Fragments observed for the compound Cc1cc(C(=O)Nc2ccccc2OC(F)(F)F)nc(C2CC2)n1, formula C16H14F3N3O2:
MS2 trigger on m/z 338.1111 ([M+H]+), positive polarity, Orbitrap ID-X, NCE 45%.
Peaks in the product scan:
133.0754:999[C8H9N2+] 68.0490:132 92.0489:84[C6H6N+] 338.1106:75[C16H15F3N3O2+] 320.1002:62[C16H13F3N3O+] 66.0334:55 252.1128:27[C15H14N3O+] 134.0832:27[C8H10N2+]
